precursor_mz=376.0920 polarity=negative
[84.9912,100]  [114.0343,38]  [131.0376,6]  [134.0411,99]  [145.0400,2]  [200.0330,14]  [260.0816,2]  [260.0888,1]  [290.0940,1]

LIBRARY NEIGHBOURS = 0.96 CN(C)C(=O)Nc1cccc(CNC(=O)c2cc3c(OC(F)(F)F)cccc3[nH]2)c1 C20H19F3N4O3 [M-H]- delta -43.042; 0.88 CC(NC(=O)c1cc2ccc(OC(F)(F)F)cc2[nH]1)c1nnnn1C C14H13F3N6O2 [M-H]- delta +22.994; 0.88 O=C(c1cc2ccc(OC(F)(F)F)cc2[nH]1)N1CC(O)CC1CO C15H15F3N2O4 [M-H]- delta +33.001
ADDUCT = [M-H]-
CANDIDATE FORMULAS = C18H14F3N3O3 (+1.5 ppm), C14H13F2N9S (+2.7 ppm), C14H18F3N5S2 (+9.8 ppm); 130 CHNOPSFCl formulas within 10 ppm
FORMULA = C18H14F3N3O3
FRAGMENTS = 200.0330 C9H5F3NO-, 131.0376 C8H5NO-, 114.0343 C8H4N-, 84.9912 CF3O-
SMILES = c1ccc(OC(F)(F)F)c2cc(C(=O)Nc3cnc4c(c3)COCC4)[nH]c12
INSTRUMENT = Bruker timsTOF Pro 2
COLLISION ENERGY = 60 eV
CCS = 188.2
